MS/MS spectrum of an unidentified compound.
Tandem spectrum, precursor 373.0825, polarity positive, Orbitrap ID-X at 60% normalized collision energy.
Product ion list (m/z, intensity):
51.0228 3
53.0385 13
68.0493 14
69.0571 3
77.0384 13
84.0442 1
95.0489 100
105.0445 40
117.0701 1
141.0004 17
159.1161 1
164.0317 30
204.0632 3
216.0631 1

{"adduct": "[M+H]+", "formula": "C16H15F3N2O3S", "smiles": "O=S(=O)(c1ccccc1)N1CCC(Oc2cc(C(F)(F)F)ccn2)C1"}
